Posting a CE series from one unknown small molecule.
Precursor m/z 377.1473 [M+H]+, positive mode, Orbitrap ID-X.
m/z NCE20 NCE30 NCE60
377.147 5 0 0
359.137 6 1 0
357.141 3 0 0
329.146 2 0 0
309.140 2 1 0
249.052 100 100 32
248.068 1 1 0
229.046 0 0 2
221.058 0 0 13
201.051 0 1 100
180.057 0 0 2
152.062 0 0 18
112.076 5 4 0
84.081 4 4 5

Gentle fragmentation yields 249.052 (C14H8F3O+) as the main ion, while stronger fragmentation makes 201.051 (C13H7F2+) the main ion.
{"fragments": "249.052 C14H8F3O+; 221.058 C13H8F3+; 201.051 C13H7F2+; 152.062 C12H8+", "formula": "C20H19F3N2O2", "smiles": "O=C(NC1CCCCNC1=O)c1ccccc1-c1ccc(C(F)(F)F)cc1"}
